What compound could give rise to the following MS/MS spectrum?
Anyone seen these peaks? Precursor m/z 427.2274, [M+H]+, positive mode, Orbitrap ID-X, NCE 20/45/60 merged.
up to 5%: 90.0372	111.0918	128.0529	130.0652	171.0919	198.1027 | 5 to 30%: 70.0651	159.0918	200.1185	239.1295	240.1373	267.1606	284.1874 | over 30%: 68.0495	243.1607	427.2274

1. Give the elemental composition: C22H30N6OS
2. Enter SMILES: Cc1cc(N2CCN(C3CNC(C(=O)N4CCSC4)C3)CC2)n(-c2ccccc2)n1
3. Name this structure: Teneligliptin
